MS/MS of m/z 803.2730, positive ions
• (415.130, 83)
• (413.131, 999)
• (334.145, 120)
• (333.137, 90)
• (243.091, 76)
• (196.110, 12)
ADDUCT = [2M+Na]+
FORMULA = C20H23FN2O3S
NAME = N-[2-(4-benzylpiperidine-1-carbonyl)-4-fluorophenyl]methanesulfonamide
SMILES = c1ccccc1CC1CCN(C(=O)c2cc(F)ccc2NS(C)(=O)=O)CC1
INSTRUMENT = Bruker timsTOF Pro 2
COLLISION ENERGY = 60 eV
CCS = 283.6
